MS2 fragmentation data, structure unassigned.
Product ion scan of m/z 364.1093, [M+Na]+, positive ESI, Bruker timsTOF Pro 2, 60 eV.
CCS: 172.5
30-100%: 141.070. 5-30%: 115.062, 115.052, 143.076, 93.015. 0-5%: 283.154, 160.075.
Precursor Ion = C18H19N3NaO2S+
Formula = C18H19N3O2S
Smiles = C(NC(=O)N(C)Cc1nccs1)c1c(OC)ccc2ccccc12
